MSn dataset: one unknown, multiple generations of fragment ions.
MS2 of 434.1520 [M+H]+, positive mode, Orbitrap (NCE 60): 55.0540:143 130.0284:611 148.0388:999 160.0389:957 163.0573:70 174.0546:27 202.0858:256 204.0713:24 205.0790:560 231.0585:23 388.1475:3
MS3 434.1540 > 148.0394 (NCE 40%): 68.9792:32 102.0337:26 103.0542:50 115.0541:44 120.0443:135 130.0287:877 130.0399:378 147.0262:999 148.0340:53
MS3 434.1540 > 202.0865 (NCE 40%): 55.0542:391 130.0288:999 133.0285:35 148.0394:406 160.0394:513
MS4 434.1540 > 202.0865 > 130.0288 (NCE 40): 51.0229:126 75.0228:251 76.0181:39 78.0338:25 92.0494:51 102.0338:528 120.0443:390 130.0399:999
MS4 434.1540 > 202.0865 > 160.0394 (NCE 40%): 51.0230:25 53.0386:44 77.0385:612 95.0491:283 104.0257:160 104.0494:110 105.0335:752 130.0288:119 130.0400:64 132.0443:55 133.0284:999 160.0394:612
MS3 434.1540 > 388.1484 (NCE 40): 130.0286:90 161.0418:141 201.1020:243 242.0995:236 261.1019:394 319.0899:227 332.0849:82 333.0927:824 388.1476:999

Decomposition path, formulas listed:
C24H24N3O3S+ -(C16H18N2OS)-> C8H6NO2+
C24H24N3O3S+ -(C12H12N2OS)-> C12H12NO2+ -(C4H8O)-> C8H4NO+
C24H24N3O3S+ -(C12H12N2OS)-> C12H12NO2+ -(C3H6)-> C9H6NO2+
C24H24N3O3S+ -(CH2O2)-> C23H22N3OS+
FORMULA	C24H23N3O3S
SMILES	Cc1ccc(-c2nc(NC(=O)C(C(C)C)N3C(=O)c4ccccc4C3=O)sc2C)cc1
